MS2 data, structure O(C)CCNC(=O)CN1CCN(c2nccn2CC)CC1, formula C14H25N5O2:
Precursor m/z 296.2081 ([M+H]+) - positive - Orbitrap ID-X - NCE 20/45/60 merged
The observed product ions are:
msms = {296.208: 100, 112.087: 41, 193.145: 20, 82.065: 19, 136.087: 14, 138.102: 13, 110.071: 7, 80.049: 6, 124.087: 5, 84.055: 4, 70.065: 4, 108.055: 3}
